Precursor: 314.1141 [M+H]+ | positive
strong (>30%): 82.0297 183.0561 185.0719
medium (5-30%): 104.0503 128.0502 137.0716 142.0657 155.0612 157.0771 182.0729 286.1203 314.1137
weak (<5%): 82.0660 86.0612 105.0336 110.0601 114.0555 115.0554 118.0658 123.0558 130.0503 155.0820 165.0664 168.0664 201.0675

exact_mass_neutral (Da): 313.1063. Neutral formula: C16H15N3O4. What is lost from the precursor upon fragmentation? CO (carbon monoxide) to 286.1203. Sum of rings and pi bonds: 11. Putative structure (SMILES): O=C(O)C1CN(C(=O)c2cnc(-c3ccccc3)nc2)CCO1. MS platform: Bruker timsTOF Pro 2. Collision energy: 40 eV. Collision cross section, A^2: 173.5.
